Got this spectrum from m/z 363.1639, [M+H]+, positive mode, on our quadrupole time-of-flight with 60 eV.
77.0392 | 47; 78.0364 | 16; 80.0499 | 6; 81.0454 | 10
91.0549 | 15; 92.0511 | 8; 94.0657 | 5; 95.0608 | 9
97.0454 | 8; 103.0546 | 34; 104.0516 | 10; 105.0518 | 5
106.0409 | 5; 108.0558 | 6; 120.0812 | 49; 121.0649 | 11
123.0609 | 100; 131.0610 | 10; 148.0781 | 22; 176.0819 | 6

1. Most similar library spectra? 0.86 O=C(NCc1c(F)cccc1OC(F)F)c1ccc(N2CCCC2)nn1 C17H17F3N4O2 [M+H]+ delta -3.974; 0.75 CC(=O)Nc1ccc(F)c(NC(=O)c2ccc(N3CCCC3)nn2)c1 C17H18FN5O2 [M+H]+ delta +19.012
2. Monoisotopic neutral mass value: 362.1554
3. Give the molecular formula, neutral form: C18H20F2N4O2
4. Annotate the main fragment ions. 123.0609 C8H8F+, 121.0649 C8H9O+, 120.0812 C8H10N+, 108.0558 C5H6N3+, 103.0546 C8H7+
5. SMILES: Cc1ccc(OC(F)F)c(CNC(=O)c2ccc(N3CCCC3)nn2)c1
